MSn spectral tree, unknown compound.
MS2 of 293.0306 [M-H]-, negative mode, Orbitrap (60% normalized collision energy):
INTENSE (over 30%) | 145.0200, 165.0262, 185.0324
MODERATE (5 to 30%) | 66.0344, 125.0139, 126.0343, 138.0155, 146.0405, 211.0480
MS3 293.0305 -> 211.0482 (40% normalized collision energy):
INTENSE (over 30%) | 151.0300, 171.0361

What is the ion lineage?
C11H9ClF3N2O2- -(CH3ClO2)-> C10H6F3N2-
Q: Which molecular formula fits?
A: C11H10ClF3N2O2
Q: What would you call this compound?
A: 1-[3-chloro-5-(trifluoromethyl)pyridin-2-yl]-pyrrolidine-2-carboxylic acid
Q: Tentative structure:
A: O=C(O)C1CCCN1c1ncc(C(F)(F)F)cc1Cl
